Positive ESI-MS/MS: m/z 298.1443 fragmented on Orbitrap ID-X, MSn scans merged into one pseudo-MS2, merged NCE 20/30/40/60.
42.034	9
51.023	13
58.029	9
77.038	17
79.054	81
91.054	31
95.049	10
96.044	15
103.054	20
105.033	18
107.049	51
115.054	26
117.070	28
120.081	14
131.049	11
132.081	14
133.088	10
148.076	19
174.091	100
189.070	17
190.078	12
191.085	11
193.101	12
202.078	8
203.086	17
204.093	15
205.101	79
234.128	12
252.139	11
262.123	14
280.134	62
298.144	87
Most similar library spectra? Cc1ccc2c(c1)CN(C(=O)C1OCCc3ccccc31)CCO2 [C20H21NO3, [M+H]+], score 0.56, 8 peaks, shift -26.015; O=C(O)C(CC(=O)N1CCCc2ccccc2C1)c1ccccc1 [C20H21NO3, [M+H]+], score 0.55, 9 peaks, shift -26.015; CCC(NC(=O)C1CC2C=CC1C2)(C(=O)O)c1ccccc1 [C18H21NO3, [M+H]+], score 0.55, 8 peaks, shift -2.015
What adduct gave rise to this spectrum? [M+H]+
Elemental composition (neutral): C18H19NO3
Which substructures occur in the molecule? lactam; alcohol; benzene ring
Connectivity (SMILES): CN1C(=O)C(O)C(c2ccccc2)C1C(O)c1ccccc1
Any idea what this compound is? L-Clausenamide
Most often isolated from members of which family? Rutaceae
